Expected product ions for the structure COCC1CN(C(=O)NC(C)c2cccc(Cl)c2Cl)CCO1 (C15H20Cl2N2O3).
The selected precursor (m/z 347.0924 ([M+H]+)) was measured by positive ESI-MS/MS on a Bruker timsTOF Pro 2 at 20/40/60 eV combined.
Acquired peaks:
74.060 13 C3H8NO+
100.076 22 C5H10NO+
101.039 4 C8H5+
102.046 7 C8H6+
132.102 100 C6H14NO2+
137.016 6 C8H6Cl+
158.081 5 C7H12NO3+
172.992 6 C8H7Cl2+
175.108 9 C7H15N2O3+
347.093 7 C15H21Cl2N2O3+
CCS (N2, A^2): 172.3
